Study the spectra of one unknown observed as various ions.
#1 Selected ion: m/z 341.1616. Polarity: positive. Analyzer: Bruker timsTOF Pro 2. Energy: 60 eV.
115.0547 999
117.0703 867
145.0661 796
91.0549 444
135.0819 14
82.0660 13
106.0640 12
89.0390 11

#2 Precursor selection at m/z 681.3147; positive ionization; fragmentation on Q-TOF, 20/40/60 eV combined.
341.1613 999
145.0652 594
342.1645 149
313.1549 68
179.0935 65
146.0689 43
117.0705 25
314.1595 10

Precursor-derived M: 340.1543 from 341.1616 as [M+H]+, 340.1537 from 681.3147 as [2M+H]+.
1. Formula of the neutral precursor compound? C18H20N4O3
2. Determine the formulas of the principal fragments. from the [M+H]+ precursor, 145.0661 C10H9O+, 117.0703 C9H9+, 115.0547 C9H7+, 91.0549 C7H7+
3. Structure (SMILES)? O=C(NC1CC(C(=O)O)CC1n1ccnn1)c1ccc2c(c1)CCC2
